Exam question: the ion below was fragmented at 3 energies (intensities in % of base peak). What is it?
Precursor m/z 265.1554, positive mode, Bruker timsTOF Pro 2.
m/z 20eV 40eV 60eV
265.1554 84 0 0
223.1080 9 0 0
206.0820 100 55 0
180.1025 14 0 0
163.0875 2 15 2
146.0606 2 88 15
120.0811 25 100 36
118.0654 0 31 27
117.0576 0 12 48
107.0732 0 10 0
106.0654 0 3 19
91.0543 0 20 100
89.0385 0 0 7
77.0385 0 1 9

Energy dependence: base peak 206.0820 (C11H12NO3+) at low CE -> 91.0543 (C7H7+) at high CE.
ADDUCT: [M+H]+
FRAGMENTS: 206.0820 C11H12NO3+, 180.1025 C10H14NO2+, 163.0875 C9H11N2O+, 146.0606 C9H8NO+, 120.0811 C8H10N+, 118.0654 C8H8N+, 117.0576 C8H7N+, 107.0732 C7H9N+
FORMULA: C14H20N2O3
SMILES: COC(=O)CNc1ccc(C(=O)NC(C)C)cc1C
